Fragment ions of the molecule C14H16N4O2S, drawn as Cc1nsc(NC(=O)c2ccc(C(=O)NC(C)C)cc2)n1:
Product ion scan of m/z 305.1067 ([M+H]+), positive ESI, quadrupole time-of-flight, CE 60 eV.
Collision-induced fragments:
103.018 999
75.024 404
104.026 393
119.074 276
147.068 186
77.039 171
91.055 170
105.034 168
134.097 164
148.040 142
118.066 133
115.055 115
74.016 109
117.071 97
120.045 91
92.051 78
CCS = 180.3
